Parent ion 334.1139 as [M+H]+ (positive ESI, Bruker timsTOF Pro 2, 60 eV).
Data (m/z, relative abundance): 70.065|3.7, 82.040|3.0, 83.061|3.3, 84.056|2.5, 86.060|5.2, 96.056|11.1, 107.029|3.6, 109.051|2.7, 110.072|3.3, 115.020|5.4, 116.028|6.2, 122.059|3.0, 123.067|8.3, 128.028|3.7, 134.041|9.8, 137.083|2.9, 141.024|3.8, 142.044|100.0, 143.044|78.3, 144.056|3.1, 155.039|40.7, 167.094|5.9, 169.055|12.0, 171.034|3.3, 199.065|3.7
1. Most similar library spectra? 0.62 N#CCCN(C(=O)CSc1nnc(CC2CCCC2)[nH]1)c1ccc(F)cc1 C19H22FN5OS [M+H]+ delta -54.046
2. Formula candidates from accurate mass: C15H16FN5OS (+2.0 ppm), C9H18F3N5O3S (-4.9 ppm), C10H22F2N3O3PS (-6.4 ppm), C16H17FN3O2P (+7.2 ppm), C12H12FN9O2 (-9.5 ppm); 63 CHNOPSFCl formulas within 10 ppm
3. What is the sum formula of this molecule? C15H16FN5OS
4. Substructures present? nitrile; thioether; benzene ring; morpholine; aryl fluoride
5. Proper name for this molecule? 4-fluoro-3-({[4-methyl-5-(morpholin-4-yl)-4H-1,2,4-triazol-3-yl]sulfanyl}methyl)benzonitrile
6. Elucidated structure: C1CN(c2nnc(SCc3cc(C#N)ccc3F)n2C)CCO1
